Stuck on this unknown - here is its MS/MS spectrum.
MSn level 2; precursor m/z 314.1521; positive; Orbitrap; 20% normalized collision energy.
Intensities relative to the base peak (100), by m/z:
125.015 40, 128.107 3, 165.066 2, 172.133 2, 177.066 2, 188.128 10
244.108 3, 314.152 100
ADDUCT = [M+H]+
FORMULA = C16H24ClNO3
GROUPS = alcohol; tertiary amine; benzene ring; morpholine; aryl chloride
SMILES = CC1CN(CC(O)COCc2ccc(Cl)cc2)CC(C)O1
NAME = 1-[(4-chlorophenyl)methoxy]-3-(2,6-dimethylmorpholin-4-yl)propan-2-ol
